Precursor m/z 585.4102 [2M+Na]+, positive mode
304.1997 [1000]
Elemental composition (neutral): C15H27N3O2. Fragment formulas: 304.1997 C15H27N3NaO2+. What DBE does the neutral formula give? 4. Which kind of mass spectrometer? Bruker timsTOF Pro 2. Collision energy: 20 eV. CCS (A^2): 249.6.
